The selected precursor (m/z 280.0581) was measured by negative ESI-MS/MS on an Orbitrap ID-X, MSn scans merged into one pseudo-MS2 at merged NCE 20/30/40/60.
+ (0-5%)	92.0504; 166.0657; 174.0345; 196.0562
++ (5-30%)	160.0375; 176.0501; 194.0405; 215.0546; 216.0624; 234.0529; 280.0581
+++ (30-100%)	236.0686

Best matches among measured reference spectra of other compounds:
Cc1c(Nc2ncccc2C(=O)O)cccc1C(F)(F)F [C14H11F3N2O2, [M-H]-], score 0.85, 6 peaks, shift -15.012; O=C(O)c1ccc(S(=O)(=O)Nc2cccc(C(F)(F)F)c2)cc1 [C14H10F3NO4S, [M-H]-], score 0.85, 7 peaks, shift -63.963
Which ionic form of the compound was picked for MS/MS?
[M-H]-
Exact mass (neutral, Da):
281.0664
Formulas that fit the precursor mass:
C6H14F3N3O4S (-1.2 ppm), C14H10F3NO2 (-3.5 ppm), C10H16ClNO6 (-4.4 ppm); 20 CHNOPSFCl formulas within 5 ppm
Empirical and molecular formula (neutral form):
C14H10F3NO2
Which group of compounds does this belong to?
Benzene and substituted derivatives / Benzoic acids and derivatives
Detected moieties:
carboxylic acid, aniline nitrogen, benzene ring, trifluoromethyl
Structure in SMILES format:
O=C(O)c1ccccc1Nc1cccc(C(F)(F)F)c1
What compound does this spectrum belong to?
flufenamic acid
